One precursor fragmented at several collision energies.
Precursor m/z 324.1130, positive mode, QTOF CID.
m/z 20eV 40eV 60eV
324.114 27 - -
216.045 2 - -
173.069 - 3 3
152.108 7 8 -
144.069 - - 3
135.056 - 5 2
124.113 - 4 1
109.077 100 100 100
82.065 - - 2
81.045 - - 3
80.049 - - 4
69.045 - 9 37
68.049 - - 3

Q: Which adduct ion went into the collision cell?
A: [M+H]+
Q: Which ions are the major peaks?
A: 109.077 C6H9N2+; 69.045 C3H5N2+
Q: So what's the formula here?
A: C13H17N5O3S
Q: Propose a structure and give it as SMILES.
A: c1cnc(C(C)(C)NC(=O)c2ccc(S(=O)(=O)NC)nc2)[nH]1
